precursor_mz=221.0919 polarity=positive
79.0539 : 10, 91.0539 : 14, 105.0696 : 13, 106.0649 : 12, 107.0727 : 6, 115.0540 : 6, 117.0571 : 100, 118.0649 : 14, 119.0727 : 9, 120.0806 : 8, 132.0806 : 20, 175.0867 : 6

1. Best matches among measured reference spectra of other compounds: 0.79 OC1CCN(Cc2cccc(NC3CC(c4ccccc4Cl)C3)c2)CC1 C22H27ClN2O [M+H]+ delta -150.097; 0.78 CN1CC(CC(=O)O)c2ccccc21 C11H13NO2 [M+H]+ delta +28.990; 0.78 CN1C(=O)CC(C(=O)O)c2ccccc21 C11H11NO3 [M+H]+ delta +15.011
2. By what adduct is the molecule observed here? [M+H]+
3. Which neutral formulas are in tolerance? C9H14F2N2S (+0.2 ppm), C11H12N2O3 (-0.8 ppm), C6H13ClN6O (+3.1 ppm)
4. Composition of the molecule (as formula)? C11H12N2O3
5. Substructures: carboxylic acid; urea; benzene ring
6. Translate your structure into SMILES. Cc1c(C(=O)O)cccc1N1CCNC1=O
7. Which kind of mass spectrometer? Orbitrap ID-X
8. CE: 60% (normalized)
